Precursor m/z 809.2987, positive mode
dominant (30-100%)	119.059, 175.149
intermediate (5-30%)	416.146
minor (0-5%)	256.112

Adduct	[2M+Na]+
Neutral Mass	393.1545
Formula	C19H27N3O2S2
Fragments	175.149 C13H19+
Smiles	Cc1cc(C(C)(C)C)cc(C)c1CS(=O)(=O)c1nnc(N2CCCC2)s1
Instrument	Bruker timsTOF Pro 2
Collision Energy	60 eV
Ccs	281.4
